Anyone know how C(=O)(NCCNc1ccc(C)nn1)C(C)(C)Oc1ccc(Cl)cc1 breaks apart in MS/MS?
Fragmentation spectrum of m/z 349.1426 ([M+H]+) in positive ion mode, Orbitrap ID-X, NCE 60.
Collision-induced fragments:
pk 98.0595 291 C5H8NO+; pk 109.0631 193 C5H7N3+; pk 110.0708 999 C5H8N3+; pk 112.0752 418 C6H10NO+; pk 113.0831 377; pk 122.0708 165 C6H8N3+; pk 134.0708 481 C7H8N3+; pk 136.0865 865 C7H10N3+
